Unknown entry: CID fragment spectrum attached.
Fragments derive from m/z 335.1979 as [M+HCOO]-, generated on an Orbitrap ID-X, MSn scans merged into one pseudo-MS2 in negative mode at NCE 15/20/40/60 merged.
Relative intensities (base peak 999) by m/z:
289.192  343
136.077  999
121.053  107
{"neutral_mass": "290.1994", "precursor_ion": "C18H27N2O4-", "fragments": "289.192 C17H25N2O2-; 136.077 C8H10NO-; 121.053 C7H7NO-", "neutral_losses": "CH2O2 (formic acid from the adduct) to 289.192", "formula": "C17H26N2O2", "rdbe": "6", "groups": "amide, phenol, secondary amine, benzene ring, piperidine", "smiles": "CCc1ccc(O)c(NC(=O)CC(C)C2CCCNC2)c1"}
